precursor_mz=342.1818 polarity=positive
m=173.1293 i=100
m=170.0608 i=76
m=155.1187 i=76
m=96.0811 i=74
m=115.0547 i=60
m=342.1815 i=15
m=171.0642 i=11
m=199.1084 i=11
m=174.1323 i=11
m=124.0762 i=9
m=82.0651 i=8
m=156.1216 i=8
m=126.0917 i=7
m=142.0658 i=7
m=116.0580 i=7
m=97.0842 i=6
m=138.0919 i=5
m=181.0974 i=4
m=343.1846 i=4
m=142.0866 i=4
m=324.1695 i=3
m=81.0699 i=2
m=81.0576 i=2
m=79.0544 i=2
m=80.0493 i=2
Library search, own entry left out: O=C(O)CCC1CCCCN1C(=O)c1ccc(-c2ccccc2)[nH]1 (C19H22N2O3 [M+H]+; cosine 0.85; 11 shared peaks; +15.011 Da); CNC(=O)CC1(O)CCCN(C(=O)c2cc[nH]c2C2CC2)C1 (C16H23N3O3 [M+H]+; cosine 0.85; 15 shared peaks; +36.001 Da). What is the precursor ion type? [M+H]+. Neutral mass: 341.1739. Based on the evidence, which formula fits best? C19H23N3O3. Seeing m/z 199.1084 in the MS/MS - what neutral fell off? C10H9N. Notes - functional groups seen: amide, alcohol, benzene ring, piperidine. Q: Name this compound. 2-[3-hydroxy-1-(5-phenyl-1H-pyrrole-2-carbonyl)piperidin-3-yl]-N-methylacetamide. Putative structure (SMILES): CNC(=O)CC1(O)CCCN(C(=O)c2ccc(-c3ccccc3)[nH]2)C1. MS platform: Bruker timsTOF Pro 2. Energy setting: 20/40/60 eV combined. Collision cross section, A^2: 185.6.
